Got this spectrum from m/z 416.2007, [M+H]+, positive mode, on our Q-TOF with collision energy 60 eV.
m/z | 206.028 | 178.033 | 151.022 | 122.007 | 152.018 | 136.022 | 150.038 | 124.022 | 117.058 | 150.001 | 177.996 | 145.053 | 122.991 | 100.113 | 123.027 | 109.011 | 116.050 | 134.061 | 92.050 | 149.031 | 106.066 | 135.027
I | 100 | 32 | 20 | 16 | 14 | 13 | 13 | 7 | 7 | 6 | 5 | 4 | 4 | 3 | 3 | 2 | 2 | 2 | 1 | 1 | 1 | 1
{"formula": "C22H29N3O3S", "rdbe": "10", "smiles": "C1(=O)CCSc2ccc(C(=O)N3CCC(C(=O)N4CCCCCC4)CC3)cc2N1"}
